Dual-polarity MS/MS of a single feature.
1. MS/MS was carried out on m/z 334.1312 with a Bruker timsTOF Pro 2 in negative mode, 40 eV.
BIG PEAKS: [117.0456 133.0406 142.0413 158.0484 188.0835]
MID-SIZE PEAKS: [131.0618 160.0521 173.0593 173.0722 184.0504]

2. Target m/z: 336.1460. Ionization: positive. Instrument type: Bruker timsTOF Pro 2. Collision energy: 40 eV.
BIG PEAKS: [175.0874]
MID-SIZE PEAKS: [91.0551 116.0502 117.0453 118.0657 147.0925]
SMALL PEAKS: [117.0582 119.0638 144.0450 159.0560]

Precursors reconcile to 335.1385 from 334.1312 as [M-H]-; 335.1387 from 336.1460 as [M+H]+.
Formula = C18H17N5O2
Fragments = from the [M+H]+ precursor, 175.0874 C10H11N2O+; 147.0925 C9H11N2+; 118.0657 C8H8N+; 117.0453 C7H5N2+; 116.0502 C8H6N+
Smiles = Cc1nc(C(=O)NC2CC(=O)N(C)C2c2cccnc2)ccc1C#N
